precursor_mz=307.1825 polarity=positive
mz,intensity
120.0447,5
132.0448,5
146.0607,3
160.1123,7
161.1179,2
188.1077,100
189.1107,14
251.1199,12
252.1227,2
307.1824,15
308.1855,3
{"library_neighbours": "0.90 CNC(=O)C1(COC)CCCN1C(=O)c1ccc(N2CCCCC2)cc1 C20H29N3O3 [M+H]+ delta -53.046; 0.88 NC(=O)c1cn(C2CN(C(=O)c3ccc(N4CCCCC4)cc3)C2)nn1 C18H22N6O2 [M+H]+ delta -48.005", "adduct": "[M+H]+", "formula": "C17H23FN2O2", "precursor_ion": "C17H24FN2O2+", "fragments": "251.1199 C13H16FN2O2+, 160.1123 C11H14N+, 132.0448 C8H6NO+, 120.0447 C7H6NO+", "smiles": "O=C(c1ccc(N2CCCCC2)cc1)N1CC(F)CC1CO", "instrument": "Bruker timsTOF Pro 2", "collision_energy": "40 eV", "ccs": "175.7"}
